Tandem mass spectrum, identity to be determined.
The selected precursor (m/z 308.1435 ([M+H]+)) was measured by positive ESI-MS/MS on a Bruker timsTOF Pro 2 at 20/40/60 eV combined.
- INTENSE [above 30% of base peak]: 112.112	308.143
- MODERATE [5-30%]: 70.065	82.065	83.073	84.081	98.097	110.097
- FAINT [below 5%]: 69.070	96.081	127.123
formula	C15H21N3O2S
smiles	CN1CCC(CN(C)S(=O)(=O)c2cccc(C#N)c2)CC1
